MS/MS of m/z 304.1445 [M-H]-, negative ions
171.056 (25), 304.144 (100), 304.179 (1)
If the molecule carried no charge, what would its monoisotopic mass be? 305.1528
Predicted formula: C19H19N3O
Structure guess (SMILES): Cc1cccc(N2CC(c3nc4ccccc4[nH]3)CC2=O)c1C
Identify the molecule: 4-(1H-benzimidazol-2-yl)-1-(2,3-dimethylphenyl)pyrrolidin-2-one
Which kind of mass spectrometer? Orbitrap ID-X
CE: NCE 20
